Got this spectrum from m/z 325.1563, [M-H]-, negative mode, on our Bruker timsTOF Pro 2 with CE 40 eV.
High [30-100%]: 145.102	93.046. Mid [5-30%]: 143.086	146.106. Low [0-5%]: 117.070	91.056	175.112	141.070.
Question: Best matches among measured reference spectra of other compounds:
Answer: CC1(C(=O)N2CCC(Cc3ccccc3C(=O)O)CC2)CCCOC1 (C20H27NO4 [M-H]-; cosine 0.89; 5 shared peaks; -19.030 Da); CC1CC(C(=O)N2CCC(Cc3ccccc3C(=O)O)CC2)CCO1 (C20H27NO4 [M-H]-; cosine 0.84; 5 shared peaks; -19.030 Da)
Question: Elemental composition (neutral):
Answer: C19H22N2O3
Question: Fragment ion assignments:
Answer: 145.102 C11H13-; 143.086 C11H11-; 93.046 C5H5N2-
Question: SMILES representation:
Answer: O=C(O)c1ccc(N2CCC(Cc3ccccc3CO)CC2)nc1
